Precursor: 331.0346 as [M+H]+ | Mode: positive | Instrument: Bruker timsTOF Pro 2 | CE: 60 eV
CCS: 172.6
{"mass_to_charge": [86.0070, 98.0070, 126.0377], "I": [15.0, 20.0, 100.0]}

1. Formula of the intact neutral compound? C13H15ClN2O2S2
2. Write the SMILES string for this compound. Cc1ccc(S(=O)(=O)NC(C)(C)c2nccs2)cc1Cl
3. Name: 3-chloro-4-methyl-N-[2-(1,3-thiazol-2-yl)propan-2-yl]benzene-1-sulfonamide
